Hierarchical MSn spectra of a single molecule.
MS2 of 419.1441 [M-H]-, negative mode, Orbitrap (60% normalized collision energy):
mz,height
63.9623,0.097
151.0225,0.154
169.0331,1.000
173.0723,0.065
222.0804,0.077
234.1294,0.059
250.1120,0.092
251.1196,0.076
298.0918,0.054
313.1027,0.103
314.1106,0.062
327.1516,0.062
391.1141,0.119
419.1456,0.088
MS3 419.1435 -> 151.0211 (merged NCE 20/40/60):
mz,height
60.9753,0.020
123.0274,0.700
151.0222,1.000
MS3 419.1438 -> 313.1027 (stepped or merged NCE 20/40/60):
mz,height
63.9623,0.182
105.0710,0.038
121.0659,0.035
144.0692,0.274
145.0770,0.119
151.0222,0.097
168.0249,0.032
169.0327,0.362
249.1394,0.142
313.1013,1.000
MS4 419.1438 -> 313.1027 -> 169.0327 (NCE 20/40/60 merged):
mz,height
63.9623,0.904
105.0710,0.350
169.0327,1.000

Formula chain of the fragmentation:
C24H23N2O3S- -(C16H16N2O2)-> C8H7OS-
C24H23N2O3S- -(C7H6O)-> C17H17N2O2S- -(C9H8N2)-> C8H9O2S-
formula: C24H24N2O3S
smiles: Cc1ccc(C)c(S(=O)(=O)Nc2ccc3c(c2)CCCN3C(=O)c2ccccc2)c1
